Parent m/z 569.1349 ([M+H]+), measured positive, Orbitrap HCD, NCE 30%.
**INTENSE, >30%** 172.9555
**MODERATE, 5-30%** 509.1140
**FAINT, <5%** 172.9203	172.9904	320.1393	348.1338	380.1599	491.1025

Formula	C28H26Cl2N4O5
Precursor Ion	C28H27Cl2N4O5+
Smiles	COC(=O)C(Cc1ccc(-n2c(=O)c3cc(N(C)C)ccc3n(C)c2=O)cc1)NC(=O)c1c(Cl)cccc1Cl
Name	Carotegrast methyl
